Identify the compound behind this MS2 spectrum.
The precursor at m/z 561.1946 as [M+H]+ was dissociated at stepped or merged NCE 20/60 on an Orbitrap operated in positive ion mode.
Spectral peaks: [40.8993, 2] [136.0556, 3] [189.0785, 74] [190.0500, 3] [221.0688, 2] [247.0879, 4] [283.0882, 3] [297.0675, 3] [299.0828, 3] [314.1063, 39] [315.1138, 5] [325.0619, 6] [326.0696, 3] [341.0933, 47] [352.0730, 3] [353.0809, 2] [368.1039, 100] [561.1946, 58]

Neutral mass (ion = [M+H]+): 561.1946 - 1.0073 = 560.1873 Da.
Within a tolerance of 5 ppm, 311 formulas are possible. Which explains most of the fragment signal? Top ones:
C29H32F3N2O2PS -0.2 ppm, 99%
C27H29N8O2PS +0.3 ppm, 99%
C30H26F2N4O5 +0.4 ppm, 99%
C30H32ClF3N2OS -0.5 ppm, 99%
C31H30FN2O5P -0.6 ppm, 99%
Equal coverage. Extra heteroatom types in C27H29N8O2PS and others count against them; C30H26F2N4O5 stands (+0.4 ppm, RDBE 19).
Explained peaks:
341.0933 C18H14FN2O4+, loss of C12H13FN2O
325.0619 C17H10FN2O4+, loss of C13H17FN2O
315.1138 C17H16FN2O3+, loss of C13H11FN2O2
314.1063 C17H15FN2O3+, loss of C13H12FN2O2
247.0879 C13H12FN2O2+, loss of C17H15FN2O3
Which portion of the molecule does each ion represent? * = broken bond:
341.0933 *C(=O)Nc1ccc(Oc2ccnc3cc(OC)c(OC)cc23)c(F)c1
315.1138 *Nc1ccc(Oc2ccnc3cc(OC)c(OC)cc23)c(F)c1
314.1063 *Nc1ccc(Oc2ccnc3cc(OC)c(OC)cc23)c(F)c1
247.0879 *C(=O)c1nn(-c2ccc(F)cc2C)cc1OCC
All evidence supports C30H26F2N4O5 with the connectivity CCOc1cn(-c2ccc(F)cc2C)nc1C(=O)Nc1ccc(Oc2ccnc3cc(OC)c(OC)cc23)c(F)c1.
